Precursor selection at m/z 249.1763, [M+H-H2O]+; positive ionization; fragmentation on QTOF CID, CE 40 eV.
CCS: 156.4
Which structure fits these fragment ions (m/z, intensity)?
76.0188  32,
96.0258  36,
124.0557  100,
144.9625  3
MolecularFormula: C15H23FN2O. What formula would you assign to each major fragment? 124.0557 C7H7FN+, 96.0258 C5H3FN+, 76.0188 C5H2N+. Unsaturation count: 5. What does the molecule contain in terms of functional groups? alcohol; secondary amine; pyridine; aryl fluoride. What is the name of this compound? 1-[1-({[1-(5-fluoropyridin-3-yl)ethyl]amino}methyl)cyclopropyl]-2-methylpropan-1-ol. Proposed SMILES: C1(CNC(C)c2cncc(F)c2)(C(O)C(C)C)CC1.
